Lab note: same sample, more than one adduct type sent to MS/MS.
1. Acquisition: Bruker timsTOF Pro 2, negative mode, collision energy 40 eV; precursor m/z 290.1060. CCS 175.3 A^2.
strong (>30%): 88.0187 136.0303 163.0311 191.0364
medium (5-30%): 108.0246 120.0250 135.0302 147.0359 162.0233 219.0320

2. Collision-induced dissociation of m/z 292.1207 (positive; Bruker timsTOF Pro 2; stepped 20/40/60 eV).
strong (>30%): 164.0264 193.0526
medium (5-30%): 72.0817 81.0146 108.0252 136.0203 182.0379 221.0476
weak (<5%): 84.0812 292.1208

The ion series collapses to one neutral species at 291.1133 from 290.1060 as [M-H]-, 291.1134 from 292.1207 as [M+H]+.
Question: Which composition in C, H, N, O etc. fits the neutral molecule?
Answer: C13H14FN5O2
Question: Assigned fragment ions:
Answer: from the [M+H]+ precursor, 221.0476 C9H6FN4O2+; 193.0526 C8H6FN4O+; 164.0264 C7H3FN3O+; 72.0817 C4H10N+
Question: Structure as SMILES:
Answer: O=C(NCC(=O)N1CCCC1)c1cc(F)cc2n[nH]nc12
